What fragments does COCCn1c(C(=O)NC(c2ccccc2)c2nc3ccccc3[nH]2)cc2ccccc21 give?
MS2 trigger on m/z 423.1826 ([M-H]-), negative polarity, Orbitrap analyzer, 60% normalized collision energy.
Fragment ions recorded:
Product m/z | abundance %
:-: | :-:
185.0711 | 100
116.0500 | 98
41.9980 | 84
117.0452 | 18
159.0557 | 5
206.0841 | 4
158.0603 | 2
220.0870 | 2
